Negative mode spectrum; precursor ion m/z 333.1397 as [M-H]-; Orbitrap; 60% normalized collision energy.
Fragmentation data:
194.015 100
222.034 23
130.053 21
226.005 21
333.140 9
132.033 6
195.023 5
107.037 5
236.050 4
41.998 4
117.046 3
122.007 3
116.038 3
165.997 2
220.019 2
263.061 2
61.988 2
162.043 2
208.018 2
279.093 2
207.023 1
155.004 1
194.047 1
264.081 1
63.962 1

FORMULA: C16H22N4O2S
GROUPS: tertiary amine, aniline nitrogen, sulfonamide, benzene ring, piperazine
SMILES: O=S1(=O)N=C(CN2CCN(CC3CC3)CC2)Nc2ccccc21
